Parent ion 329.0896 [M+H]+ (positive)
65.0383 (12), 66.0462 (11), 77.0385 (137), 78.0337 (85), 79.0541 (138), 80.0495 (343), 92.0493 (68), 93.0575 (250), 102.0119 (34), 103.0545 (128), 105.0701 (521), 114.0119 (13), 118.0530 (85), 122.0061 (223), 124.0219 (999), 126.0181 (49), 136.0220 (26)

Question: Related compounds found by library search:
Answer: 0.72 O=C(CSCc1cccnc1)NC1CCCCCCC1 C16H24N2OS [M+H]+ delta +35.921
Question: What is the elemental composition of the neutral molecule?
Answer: C16H16N4S2
Question: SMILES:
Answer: c1ccc(CCNc2nnc(SCc3ccccn3)s2)cc1
Question: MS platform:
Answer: Bruker timsTOF Pro 2
Question: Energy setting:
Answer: 60 eV
Question: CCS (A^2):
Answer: 177.3
